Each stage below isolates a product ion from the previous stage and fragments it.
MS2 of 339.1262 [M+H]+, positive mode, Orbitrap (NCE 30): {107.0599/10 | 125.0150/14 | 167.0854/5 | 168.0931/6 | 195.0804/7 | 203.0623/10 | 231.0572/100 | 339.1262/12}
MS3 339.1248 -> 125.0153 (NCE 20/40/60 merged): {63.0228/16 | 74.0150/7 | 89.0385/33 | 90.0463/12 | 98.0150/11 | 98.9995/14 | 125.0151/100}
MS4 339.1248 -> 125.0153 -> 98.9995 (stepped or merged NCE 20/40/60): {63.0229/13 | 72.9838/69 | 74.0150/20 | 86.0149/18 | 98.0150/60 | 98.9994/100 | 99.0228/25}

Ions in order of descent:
C20H20ClN2O+ -(C13H14N2O)-> C7H6Cl+ -(C2H2)-> C5H4Cl+
formula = C20H19ClN2O
smiles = Clc1ccc(COc2cccc(CNCc3ccccn3)c2)cc1
